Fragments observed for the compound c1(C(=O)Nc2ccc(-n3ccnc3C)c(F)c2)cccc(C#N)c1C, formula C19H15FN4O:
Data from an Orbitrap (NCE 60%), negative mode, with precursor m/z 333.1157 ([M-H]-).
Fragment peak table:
116.0500	100	C8H6N-
41.9981	21	CNO-
216.0570	15
190.0779	14	C10H9FN3-
201.0336	11
175.0545	6
196.0511	5	C11H6N3O-
181.0273	5	C10H3N3O-
169.0397	3
174.0229	3
110.0408	2	C6H5FN-
